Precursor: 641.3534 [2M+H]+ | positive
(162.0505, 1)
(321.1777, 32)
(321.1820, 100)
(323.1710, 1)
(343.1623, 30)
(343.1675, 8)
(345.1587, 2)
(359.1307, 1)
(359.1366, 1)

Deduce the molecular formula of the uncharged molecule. C17H24N2O4
Fragment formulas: 321.1820 C17H25N2O4+
Total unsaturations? 7
MS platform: Bruker timsTOF Pro 2
CE: 20 eV
Collision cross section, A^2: 251.4
